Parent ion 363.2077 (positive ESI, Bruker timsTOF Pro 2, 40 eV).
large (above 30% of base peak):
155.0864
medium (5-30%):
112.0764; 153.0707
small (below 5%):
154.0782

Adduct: [M+H]+. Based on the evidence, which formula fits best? C23H26N2O2. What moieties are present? amide, tertiary amine, benzene ring, piperidine, furan. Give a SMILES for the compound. CC(c1cccc2ccccc12)N1CCC(C(=O)NCc2ccco2)CC1.
